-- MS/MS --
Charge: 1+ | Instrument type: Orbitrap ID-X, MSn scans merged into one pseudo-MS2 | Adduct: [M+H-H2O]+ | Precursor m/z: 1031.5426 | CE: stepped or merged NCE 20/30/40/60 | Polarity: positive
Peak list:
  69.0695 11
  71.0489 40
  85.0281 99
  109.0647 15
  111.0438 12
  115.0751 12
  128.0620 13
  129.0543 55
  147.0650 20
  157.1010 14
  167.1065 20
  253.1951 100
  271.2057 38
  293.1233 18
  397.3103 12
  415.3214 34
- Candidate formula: C51H84O22
- What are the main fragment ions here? 293.1233 C12H21O8+, 147.0650 C6H11O4+, 129.0543 C6H9O3+, 111.0438 C6H7O2+, 85.0281 C4H5O2+, 71.0489 C4H7O+, 69.0695 C5H9+
- Which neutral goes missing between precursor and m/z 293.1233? C39H62O13
- What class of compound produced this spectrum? Steroids and steroid derivatives / Steroidal glycosides
- Structural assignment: O(C1OC(C)C(O)C(O)C1O)C1C(OC2CCC3(C)C(=CCC4C3CCC3(C)C4CC4OC(O)(CCC(C)COC5OC(CO)C(O)C(O)C5O)C(C)C43)C2)OC(CO)C(OC2OC(C)C(O)C(O)C2O)C1O
- Has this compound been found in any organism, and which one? Tribulus terrestris, Trigonella foenum-graecum and others
